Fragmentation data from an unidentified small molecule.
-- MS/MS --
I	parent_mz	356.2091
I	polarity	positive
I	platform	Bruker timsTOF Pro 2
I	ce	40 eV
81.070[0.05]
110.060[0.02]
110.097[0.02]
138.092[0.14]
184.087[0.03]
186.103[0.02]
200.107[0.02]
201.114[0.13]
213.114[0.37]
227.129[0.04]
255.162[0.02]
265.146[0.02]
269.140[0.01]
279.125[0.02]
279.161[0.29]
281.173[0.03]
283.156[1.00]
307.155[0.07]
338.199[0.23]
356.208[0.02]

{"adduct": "[M+H]+", "formula": "C19H25N5O2", "smiles": "CNC(=O)CC1(O)CCCN(c2nc(-c3ccncc3)nc(C)c2C)C1"}
